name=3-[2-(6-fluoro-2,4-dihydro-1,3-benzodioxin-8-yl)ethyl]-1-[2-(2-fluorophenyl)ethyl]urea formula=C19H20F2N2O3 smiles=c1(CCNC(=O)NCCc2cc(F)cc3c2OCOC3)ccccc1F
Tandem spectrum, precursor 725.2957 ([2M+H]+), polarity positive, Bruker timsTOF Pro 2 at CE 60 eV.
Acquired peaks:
strong (>30%): 151.0559 168.0821 140.0872 194.0615
medium (5-30%): 123.0607 333.1406
Ion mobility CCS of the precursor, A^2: 255.7
